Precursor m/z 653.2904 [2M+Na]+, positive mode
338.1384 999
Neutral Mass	315.1495
Formula	C16H18FN5O
Precursor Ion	C32H36F2N10NaO2+
Fragments	338.1384 C16H18FN5NaO+
Instrument	Bruker timsTOF Pro 2
Collision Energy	stepped 20/40/60 eV
Ccs	259.3
